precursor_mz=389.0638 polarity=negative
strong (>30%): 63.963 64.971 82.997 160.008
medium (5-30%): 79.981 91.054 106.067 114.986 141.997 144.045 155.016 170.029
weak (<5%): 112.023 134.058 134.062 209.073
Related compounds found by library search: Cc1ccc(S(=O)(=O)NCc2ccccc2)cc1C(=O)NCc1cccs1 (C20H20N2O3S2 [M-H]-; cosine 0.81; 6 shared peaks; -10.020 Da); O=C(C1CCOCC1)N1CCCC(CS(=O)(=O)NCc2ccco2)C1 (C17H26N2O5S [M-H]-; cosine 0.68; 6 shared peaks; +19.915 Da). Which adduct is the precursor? [M-H]-. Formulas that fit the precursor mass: C18H18N2O4S2 (+0.7 ppm), C18H16ClFN4OS (-1.7 ppm), C17H21F2O2PS2 (+5.7 ppm), C20H14ClF3N2O (-9.2 ppm); 211 CHNOPSFCl formulas within 10 ppm. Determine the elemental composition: C18H18N2O4S2. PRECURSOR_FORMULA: C18H17N2O4S2-. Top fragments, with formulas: 170.029 C7H8NO2S-, 160.008 C5H6NO3S-, 144.045 C9H6NO-, 141.997 C5H4NO2S-, 82.997 C4H3S-, 79.981 H2NO2S-, 64.971 HO2S-, 63.963 O2S-. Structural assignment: Cc1ccc(S(=O)(=O)NCc2ccco2)cc1C(=O)NCc1cccs1. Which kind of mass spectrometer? Bruker timsTOF Pro 2. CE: 60 eV. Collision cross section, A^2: 190.3.
